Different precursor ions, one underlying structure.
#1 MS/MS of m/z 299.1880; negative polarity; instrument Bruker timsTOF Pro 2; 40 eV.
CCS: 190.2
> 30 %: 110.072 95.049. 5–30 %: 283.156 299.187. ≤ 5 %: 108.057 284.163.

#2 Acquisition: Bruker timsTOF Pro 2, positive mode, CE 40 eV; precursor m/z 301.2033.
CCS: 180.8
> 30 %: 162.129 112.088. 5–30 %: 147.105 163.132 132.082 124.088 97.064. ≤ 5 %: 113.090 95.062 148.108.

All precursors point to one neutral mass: 300.1953 from 299.1880 as [M-H]-, 300.1960 from 301.2033 as [M+H]+.
- Top-ranked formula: C17H24N4O
- What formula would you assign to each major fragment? from the [M-H]- precursor, 283.156 C16H19N4O-; 110.072 C5H8N3-; 108.057 C5H6N3-
- Propose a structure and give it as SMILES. Cc1cc(NC(=O)CNc2ccc(C(C)(C)C)cc2)n(C)n1
